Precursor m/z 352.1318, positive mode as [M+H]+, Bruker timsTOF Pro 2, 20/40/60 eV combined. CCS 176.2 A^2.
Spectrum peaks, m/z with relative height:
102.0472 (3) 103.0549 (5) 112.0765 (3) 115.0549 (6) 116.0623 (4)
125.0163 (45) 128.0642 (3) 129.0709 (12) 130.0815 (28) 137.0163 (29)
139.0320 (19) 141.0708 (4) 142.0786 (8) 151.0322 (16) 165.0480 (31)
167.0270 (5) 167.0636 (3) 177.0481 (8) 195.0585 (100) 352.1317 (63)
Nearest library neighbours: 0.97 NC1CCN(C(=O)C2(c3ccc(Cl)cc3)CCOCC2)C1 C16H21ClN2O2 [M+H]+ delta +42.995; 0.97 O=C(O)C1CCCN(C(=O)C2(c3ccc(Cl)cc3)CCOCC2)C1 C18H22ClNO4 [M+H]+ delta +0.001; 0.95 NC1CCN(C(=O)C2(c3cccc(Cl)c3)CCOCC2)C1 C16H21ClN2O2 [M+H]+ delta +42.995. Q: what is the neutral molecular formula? C18H22ClNO4. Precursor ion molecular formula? C18H23ClNO4+. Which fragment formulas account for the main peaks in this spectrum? 195.0585 C11H12ClO+, 165.0480 C10H10Cl+, 125.0163 C7H6Cl+. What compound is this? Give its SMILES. CC1(C(=O)O)CCN(C(=O)C2(c3ccc(Cl)cc3)CCOCC2)C1.
